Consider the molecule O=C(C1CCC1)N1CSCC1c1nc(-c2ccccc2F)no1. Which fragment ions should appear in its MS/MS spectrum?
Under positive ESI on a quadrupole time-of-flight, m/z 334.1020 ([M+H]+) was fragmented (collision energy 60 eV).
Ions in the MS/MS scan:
mass_to_charge = np.array([75.024, 83.050, 88.022, 90.034, 95.030, 102.035, 110.040, 117.046, 126.034, 137.052, 149.052, 155.011, 162.011, 164.007])
height = np.array([54, 35, 999, 108, 156, 37, 148, 29, 49, 556, 48, 25, 83, 221])
assignment = ["", "C5H7O+", "C3H6NS+", "", "C6H4F+", "", "", "", "", "C7H6FN2+", "C8H6FN2+", "", "", ""]
Ion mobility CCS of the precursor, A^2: 172.8
